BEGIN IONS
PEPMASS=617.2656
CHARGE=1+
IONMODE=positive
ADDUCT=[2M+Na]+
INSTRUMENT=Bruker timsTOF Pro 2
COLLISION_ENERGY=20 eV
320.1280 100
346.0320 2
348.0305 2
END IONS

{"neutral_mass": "297.1376", "formula": "C15H20FNO4"}
